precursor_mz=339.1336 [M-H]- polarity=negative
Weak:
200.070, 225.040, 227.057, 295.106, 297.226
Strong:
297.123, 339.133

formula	C17H19F3N2O2
precursor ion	C17H18F3N2O2-
neutral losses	C2H2O (ketene) to 297.123
smiles	c1cc(C2(NC(=O)C3CCCN3C(C)=O)CC2)ccc1C(F)(F)F
name	(2R)-1-acetyl-N-{1-[4-(trifluoromethyl)phenyl]cyclopropyl}pyrrolidine-2-carboxamide
instrument	Bruker timsTOF Pro 2
collision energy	20 eV
ccs	177.3
